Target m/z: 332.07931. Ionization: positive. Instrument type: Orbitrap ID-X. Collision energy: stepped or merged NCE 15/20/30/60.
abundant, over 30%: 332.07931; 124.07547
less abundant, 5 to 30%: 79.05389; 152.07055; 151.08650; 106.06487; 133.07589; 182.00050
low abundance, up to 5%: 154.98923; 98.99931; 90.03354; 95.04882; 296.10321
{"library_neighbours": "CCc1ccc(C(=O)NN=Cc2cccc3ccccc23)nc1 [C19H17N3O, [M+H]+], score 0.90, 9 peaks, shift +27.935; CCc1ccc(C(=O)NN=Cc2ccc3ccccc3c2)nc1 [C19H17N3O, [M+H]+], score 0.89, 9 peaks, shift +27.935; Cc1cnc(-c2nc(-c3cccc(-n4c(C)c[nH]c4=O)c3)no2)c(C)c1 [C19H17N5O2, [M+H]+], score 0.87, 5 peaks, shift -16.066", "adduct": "[M+H]+", "candidate_formulas": "C11H19F2NO4S2 (-1.0 ppm), C16H14ClN3O3 (-1.0 ppm), C10H17F3N3O2PS (-3.3 ppm), C9H20Cl2N5O2P (-3.4 ppm), C13H15ClFN3O4 (-4.5 ppm); 33 CHNOPSFCl formulas within 5 ppm", "formula": "C16H14ClN3O3", "fragments": "182.00050 C8H5ClNO2+, 151.08650 C8H11N2O+, 133.07589 C8H9N2+, 106.06487 C7H8N+, 79.05389 C6H7+", "groups": "amide, benzene ring, pyridine, aryl chloride", "name": "N'-[(6-chloro-1,3-benzodioxol-5-yl)methylene]-5-ethyl-2-pyridinecarbohydrazide", "smiles": "O=C(NN=Cc1cc2c(cc1Cl)OCO2)c1ccc(CC)cn1"}
